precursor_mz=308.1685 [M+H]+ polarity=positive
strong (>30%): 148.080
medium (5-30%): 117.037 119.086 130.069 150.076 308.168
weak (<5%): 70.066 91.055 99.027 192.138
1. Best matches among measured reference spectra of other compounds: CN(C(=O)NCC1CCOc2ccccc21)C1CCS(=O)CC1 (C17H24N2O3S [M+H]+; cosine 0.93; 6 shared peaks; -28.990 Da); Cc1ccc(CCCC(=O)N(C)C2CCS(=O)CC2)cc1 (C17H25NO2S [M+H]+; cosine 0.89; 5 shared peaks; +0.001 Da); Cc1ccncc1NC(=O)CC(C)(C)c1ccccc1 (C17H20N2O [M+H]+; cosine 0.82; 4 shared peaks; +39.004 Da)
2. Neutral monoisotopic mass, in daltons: 307.1606
3. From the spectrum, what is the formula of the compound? C17H25NO2S
4. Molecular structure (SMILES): CN(C(=O)CC(CC)c1ccccc1)C1CCS(=O)CC1
5. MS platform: Bruker timsTOF Pro 2
6. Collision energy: 20 eV
7. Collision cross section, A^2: 169.1
